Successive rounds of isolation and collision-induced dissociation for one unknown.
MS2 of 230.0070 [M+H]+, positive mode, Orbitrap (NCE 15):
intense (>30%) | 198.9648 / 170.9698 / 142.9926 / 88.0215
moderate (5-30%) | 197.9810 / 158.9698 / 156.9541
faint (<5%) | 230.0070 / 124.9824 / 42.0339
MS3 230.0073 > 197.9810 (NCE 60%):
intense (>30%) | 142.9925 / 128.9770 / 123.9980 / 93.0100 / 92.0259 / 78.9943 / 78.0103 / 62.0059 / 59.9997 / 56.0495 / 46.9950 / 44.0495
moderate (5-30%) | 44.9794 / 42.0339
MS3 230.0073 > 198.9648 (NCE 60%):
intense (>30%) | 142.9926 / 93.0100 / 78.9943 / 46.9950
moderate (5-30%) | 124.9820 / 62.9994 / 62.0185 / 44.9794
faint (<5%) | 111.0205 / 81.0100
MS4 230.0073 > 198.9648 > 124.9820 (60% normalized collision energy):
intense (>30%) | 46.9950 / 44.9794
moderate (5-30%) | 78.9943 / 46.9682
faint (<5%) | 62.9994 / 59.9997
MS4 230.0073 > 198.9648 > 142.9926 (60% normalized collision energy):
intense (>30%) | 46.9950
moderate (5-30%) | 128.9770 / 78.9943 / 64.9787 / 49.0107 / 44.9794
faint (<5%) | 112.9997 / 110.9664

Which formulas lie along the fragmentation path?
C5H13NO3PS2+ -(CH4O)-> C4H9NO2PS2+
C5H13NO3PS2+ -(CH5N)-> C4H8O3PS2+ -(C2H2OS)-> C2H6O2PS+
C5H13NO3PS2+ -(CH5N)-> C4H8O3PS2+ -(C2S)-> C2H8O3PS+
What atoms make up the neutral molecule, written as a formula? C5H12NO3PS2
Structure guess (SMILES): S=P(OC)(OC)SCC(=O)NC
Substance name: dimethoate
